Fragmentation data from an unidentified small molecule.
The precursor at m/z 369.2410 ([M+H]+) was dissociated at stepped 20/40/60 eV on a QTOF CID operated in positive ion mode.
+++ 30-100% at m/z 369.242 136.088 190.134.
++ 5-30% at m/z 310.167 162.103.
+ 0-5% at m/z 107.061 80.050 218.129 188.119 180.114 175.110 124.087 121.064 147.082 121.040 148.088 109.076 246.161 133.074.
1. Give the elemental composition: C20H28N6O
2. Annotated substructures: amide, pyridine, piperidine, pyrimidine
3. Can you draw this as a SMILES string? CCCNC(=O)c1ccc(NC2CCN(c3cc(CC)ncn3)CC2)nc1
4. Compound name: 6-{[1-(6-ethylpyrimidin-4-yl)piperidin-4-yl]amino}-N-propylpyridine-3-carboxamide
